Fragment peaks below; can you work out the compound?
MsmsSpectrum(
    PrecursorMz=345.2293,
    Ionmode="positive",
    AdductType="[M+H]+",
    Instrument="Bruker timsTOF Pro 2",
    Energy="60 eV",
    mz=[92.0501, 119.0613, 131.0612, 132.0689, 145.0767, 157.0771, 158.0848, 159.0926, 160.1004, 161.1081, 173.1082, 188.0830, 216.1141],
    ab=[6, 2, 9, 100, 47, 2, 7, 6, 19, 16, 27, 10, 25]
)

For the [M+H]+ case the neutral comes to 345.2293 - 1.0073 = 344.2220 Da.
Within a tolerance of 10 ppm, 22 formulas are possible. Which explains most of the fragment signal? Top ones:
C19H28N4O2 +2.3 ppm, 100%
C12H25FN10O +6.8 ppm, 54%
C14H26F2N8 -8.2 ppm, 54%
C24H28N2 -9.4 ppm, 87%
C19H28N4O2 accounts for m/z 216.1141 as C12H14N3O+, something the runner-up C24H28N2 cannot do.
Taking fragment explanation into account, C19H28N4O2 ranks highest (+2.3 ppm; RDBE 8).
The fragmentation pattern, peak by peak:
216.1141 C12H14N3O+, loss of C7H15NO
173.1082 C11H13N2+, loss of C8H16N2O2
160.1004 C10H12N2+, loss of C9H17N2O2
145.0767 C9H9N2+, loss of C10H20N2O2
132.0689 C8H8N2+, loss of C11H21N2O2
Portions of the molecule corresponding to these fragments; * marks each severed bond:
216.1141 *C(=O)NCCc1nc2ccccc2n1CC
173.1082 *CCc1nc2ccccc2n1CC
160.1004 *Cc1nc2ccccc2n1CC
145.0767 *c1nc2ccccc2n1CC
The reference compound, CCC(NC(=O)NCCc1nc2ccccc2n1CC)C1CCCO1, has the formula C19H28N4O2.
